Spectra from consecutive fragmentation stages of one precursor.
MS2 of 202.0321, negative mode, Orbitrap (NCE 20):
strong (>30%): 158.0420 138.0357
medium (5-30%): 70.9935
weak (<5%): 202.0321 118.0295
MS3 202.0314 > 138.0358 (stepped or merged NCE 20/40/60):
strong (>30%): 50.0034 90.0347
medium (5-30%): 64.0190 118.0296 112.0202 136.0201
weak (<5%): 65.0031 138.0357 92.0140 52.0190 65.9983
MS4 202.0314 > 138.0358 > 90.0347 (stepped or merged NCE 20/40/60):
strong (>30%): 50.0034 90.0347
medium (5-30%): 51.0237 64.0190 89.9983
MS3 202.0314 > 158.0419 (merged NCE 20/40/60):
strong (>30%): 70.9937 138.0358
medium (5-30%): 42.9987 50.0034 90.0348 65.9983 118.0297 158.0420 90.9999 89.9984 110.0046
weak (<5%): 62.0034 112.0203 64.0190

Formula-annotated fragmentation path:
C8H6F2NO3- -(CHFO2)-> C7H5FNO- -(CHFO)-> C6H4N-
C8H6F2NO3- -(CO2)-> C7H6F2NO-
How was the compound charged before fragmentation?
[M-H]-
Best-fit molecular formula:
C8H7F2NO3
Can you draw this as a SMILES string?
O=C(O)c1oc(C2CC2)nc1C(F)F
Any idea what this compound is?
2-cyclopropyl-4-(difluoromethyl)-1,3-oxazole-5-carboxylic acid
